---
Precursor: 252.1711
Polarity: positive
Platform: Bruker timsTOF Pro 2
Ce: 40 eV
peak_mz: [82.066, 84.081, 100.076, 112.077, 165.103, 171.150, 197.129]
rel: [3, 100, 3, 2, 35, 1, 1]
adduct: [M+H]+
formula: C13H21N3O2
fragments: 165.103 C9H13N2O+, 84.081 C5H10N+, 82.066 C5H8N+
neutral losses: C4H9NO (morpholine) to 165.103
smiles: C(C1CCCN1C(=O)NCC#C)N1CCOCC1
